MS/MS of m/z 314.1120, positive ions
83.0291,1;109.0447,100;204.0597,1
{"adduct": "[M+H]+", "neutral_mass": "313.1049", "formula": "C17H16FN3S", "precursor_ion": "C17H17FN3S+", "fragments": "109.0447 C7H6F+", "diagnostic_ions": "109.0447 = fluorobenzyl", "smiles": "Fc1ccc(CNc2ncnc3sc4c(c23)CCCC4)cc1", "instrument": "Orbitrap ID-X", "collision_energy": "NCE 60"}
